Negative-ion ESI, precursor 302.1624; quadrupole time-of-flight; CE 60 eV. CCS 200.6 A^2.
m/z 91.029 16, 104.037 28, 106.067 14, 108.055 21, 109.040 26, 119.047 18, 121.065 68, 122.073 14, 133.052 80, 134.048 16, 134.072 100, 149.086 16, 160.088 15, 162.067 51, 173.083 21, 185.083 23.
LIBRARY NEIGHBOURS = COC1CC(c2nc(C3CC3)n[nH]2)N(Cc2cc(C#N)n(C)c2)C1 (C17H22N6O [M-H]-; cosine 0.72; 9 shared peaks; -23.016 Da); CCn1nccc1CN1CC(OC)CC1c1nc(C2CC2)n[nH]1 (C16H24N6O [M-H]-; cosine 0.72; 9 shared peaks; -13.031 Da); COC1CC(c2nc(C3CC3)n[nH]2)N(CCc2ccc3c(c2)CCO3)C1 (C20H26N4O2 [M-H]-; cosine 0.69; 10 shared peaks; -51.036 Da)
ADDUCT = [M-H]-
FORMULA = C15H21N5O2
FRAGMENTS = 162.067 C8H8N3O-, 134.072 C7H8N3-, 133.052 C6H5N4-, 109.040 C5H5N2O-, 104.037 C6H4N2-
NAME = 3-cyclopropyl-5-[(2S,4R)-4-methoxy-1-[(3-methyl-1,2-oxazol-5-yl)methyl]pyrrolidin-2-yl]-1H-1,2,4-triazole
SMILES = COC1CC(c2nc(C3CC3)n[nH]2)N(Cc2cc(C)no2)C1
